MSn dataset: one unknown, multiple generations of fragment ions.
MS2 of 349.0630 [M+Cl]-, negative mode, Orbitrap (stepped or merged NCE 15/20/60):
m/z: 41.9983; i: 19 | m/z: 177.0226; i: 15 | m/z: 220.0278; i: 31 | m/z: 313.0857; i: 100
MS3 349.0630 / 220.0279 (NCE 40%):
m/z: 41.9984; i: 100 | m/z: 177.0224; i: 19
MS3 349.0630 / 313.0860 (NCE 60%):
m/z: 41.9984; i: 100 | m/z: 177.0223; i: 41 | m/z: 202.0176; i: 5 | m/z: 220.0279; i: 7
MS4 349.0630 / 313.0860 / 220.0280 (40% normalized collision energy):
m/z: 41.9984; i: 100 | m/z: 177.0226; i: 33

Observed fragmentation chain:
C16H15Cl2N4O-, minus C6H8ClN gives C10H7ClN3O-
C16H15Cl2N4O-, minus ClH gives C16H14ClN4O-, minus C6H7N gives C10H7ClN3O-
1. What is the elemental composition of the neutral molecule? C16H15ClN4O
2. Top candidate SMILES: CC(NC(=O)c1cn[nH]c1-c1cccc(Cl)c1)c1ccc[nH]1
